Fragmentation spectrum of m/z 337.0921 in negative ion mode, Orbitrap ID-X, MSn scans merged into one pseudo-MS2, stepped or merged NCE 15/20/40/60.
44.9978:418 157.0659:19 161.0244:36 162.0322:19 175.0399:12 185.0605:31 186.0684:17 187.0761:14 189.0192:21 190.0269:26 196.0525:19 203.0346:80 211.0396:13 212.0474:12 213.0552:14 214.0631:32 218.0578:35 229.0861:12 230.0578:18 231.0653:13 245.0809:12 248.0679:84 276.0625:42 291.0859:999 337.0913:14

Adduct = [M+HCOO]-
Neutral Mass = 292.0947
Formula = C15H16O6
Class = Organoheterocyclic compounds > Benzopyrans > 2-benzopyrans
Groups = lactone, phenol, alcohol, methoxy, benzene ring
Smiles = CC12CC(O)C(O)C=C1c1cc(OC)cc(O)c1C(=O)O2
Name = Altenuene
Main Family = Pleosporaceae
